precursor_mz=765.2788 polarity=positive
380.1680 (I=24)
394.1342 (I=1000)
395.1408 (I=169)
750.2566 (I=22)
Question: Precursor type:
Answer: [2M+Na]+
Question: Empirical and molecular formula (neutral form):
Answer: C17H20F3N3O3
Question: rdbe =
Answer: 8
Question: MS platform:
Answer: Bruker timsTOF Pro 2
Question: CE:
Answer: 20 eV
Question: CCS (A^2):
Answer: 258.2
